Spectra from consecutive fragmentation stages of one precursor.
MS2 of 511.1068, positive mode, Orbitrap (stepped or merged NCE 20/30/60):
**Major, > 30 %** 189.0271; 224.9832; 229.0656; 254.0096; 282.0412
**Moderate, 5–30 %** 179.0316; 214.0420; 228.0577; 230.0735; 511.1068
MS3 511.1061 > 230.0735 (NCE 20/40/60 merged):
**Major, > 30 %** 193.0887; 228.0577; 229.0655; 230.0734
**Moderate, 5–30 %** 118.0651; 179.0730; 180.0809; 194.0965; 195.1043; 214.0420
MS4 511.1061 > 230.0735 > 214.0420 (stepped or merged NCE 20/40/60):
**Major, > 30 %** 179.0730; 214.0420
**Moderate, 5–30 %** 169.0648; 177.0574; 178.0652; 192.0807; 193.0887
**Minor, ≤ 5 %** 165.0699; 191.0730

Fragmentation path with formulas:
C24H23ClF3N2O3S+ -(C10H10F3NO3S)-> C14H13ClN+ -(CH4)-> C13H9ClN+
1. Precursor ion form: [M+H]+
2. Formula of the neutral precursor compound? C24H22ClF3N2O3S
3. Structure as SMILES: O=S(=O)(NCCCN1c2ccccc2CCc2ccc(Cl)cc21)c1ccc(OC(F)(F)F)cc1
4. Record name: RTC-5
